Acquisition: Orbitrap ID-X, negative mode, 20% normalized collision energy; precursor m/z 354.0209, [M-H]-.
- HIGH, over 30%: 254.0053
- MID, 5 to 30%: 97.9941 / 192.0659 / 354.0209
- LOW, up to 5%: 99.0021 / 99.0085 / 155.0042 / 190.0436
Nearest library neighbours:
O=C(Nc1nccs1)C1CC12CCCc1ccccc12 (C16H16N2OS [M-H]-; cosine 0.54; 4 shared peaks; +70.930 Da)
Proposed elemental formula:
C13H13N3O5S2
Major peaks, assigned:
254.0053 C9H8N3O2S2-; 192.0659 C10H10NO3-; 155.0042 C6H5NO2S-; 97.9941 C3H2N2S-
Record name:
succinylsulfathiazole
SMILES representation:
O=C(O)CCC(=O)Nc1ccc(S(=O)(=O)Nc2nccs2)cc1
